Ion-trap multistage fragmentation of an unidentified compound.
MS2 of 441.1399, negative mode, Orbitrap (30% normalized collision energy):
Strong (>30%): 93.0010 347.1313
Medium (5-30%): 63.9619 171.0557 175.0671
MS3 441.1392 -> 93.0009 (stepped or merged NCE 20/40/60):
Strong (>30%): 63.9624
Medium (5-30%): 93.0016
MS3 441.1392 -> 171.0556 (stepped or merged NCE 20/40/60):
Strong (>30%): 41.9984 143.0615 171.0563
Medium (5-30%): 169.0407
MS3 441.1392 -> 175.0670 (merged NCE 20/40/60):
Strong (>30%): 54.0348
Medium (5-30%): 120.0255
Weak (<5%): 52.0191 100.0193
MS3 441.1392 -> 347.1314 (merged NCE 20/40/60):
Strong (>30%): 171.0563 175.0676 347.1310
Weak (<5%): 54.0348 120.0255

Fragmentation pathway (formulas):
C22H22FN4O3S- -(C20H17FN4O)-> C2H5O2S-
C22H22FN4O3S- -(C2H6O2S)-> C20H16FN4O-
Which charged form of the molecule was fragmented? [M-H]-. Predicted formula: C22H23FN4O3S. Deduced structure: n1(C)nc(-c2ccc(F)cc2)cc1C(=O)Nc1ccc2c(c1)CCCN2S(=O)(=O)CC.
